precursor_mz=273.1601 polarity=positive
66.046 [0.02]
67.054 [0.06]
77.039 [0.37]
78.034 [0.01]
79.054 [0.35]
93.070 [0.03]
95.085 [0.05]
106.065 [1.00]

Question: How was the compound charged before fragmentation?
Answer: [M+H-H2O]+
Question: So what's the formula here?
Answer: C16H22N2O3
Question: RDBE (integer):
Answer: 7
Question: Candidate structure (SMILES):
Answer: CCc1ccnc(C(=O)NCC2(C(=O)O)CCCCC2)c1
Question: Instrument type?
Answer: Bruker timsTOF Pro 2
Question: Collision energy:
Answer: 60 eV
Question: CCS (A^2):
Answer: 164.6
